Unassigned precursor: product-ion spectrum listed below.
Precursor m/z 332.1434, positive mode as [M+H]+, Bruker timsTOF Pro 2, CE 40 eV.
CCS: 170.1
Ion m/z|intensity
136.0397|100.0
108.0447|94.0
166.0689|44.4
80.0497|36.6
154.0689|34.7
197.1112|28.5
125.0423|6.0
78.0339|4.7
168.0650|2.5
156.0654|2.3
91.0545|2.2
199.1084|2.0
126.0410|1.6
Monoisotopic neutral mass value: 331.1354. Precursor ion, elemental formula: C17H22N3O2S+. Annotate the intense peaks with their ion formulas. 166.0689 C9H12NS+; 136.0397 C7H6NO2+; 108.0447 C6H6NO+. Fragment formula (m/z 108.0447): C6H6NO+. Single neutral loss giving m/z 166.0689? C8H10N2O2. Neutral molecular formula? C17H21N3O2S. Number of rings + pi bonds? 9. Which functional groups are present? amide; pyridine; thiazole. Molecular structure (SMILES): Cc1nc2c(s1)CCCC2CN(C)C(=O)Cn1ccccc1=O.
